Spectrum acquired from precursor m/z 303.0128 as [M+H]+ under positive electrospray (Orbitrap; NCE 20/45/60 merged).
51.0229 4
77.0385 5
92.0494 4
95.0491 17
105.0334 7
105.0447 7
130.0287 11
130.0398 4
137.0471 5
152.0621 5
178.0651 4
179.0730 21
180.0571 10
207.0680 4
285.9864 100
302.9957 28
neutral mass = 302.0055
formula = C14H11BrN2O
fragments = 285.9864 C14H9BrNO+; 179.0730 C13H9N+; 130.0287 C8H4NO+; 105.0447 C6H5N2+; 105.0334 C7H5O+
smiles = O=C1NC(c2cccc(Br)c2)Nc2ccccc21
name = 2-(3-bromophenyl)-2,3-dihydro-1H-quinazolin-4-one
